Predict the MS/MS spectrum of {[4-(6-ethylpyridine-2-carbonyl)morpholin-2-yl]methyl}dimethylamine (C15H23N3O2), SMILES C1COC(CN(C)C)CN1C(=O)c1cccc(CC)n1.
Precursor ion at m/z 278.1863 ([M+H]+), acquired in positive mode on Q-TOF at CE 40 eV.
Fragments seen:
Intense (>30%) at m/z 79.0544 106.0652 [C7H8N+].
Moderate (5-30%) at m/z 77.0388 [C6H5+] 84.0809 [C5H10N+] 102.0916 [C5H12NO+] 133.0760 [C8H9N2+] 134.0601 [C8H8NO+] 177.1025 [C10H13N2O+].
Collision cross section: 163.9
